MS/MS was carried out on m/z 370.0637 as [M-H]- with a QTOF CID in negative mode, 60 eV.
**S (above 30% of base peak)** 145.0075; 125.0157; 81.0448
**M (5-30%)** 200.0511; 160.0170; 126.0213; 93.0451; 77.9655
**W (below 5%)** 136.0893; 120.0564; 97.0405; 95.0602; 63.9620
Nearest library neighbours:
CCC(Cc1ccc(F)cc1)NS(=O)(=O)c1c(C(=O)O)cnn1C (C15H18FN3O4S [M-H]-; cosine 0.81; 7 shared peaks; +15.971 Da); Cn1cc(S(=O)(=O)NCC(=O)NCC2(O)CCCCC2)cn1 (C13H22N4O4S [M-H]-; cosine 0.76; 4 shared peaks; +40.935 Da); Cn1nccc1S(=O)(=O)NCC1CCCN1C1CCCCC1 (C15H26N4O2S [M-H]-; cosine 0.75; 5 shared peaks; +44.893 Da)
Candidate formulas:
C15H18ClN3O4S (+0.9 ppm), C10H21ClF3N3O2S2 (-1.6 ppm), C14H13N9S2 (-6.9 ppm), C18H20Cl2FNS (+8.7 ppm), C11H13F4N5O3S (+9.3 ppm); 151 CHNOPSFCl formulas within 10 ppm
MolecularFormula:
C15H18ClN3O4S
Can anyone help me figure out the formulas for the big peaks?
145.0075 C4H5N2O2S-, 125.0157 C7H6Cl-, 93.0451 C5H5N2-, 81.0448 C4H5N2-, 77.9655 NO2S-
What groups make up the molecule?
carboxylic acid, sulfonamide, benzene ring, pyrazole, aryl chloride
SMILES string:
Cn1ncc(C(=O)O)c1S(=O)(=O)NC(C)(C)Cc1ccccc1Cl
